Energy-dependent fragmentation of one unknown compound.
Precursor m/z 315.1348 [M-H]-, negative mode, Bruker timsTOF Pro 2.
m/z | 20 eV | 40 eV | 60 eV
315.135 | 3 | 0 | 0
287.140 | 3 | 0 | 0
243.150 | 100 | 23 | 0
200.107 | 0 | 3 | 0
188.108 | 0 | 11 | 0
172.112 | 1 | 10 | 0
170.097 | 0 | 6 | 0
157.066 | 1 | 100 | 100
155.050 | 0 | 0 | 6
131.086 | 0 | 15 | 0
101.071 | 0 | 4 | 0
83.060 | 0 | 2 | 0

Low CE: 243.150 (C15H19N2O-) most intense. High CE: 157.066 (C11H9O-) most intense.
{"fragments": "243.150 C15H19N2O-; 188.108 C12H14NO-; 157.066 C11H9O-; 131.086 C10H11-", "formula": "C17H20N2O4", "smiles": "O=C(O)C(=O)N1CCN(C(=O)Cc2ccc3c(c2)CCC3)CC1"}
